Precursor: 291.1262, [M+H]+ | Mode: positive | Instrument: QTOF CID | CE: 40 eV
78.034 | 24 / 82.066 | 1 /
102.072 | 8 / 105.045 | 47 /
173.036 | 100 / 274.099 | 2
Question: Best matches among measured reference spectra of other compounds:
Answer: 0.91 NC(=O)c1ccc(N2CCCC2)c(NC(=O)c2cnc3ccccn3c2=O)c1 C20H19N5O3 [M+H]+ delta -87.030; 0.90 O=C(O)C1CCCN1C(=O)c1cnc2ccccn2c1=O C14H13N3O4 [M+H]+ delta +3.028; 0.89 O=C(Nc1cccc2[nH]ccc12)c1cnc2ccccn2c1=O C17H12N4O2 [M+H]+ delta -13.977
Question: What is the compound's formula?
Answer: C14H15FN4O2
Question: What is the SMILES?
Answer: O=C(NCC1CC(F)CN1)c1cnc2ccccn2c1=O
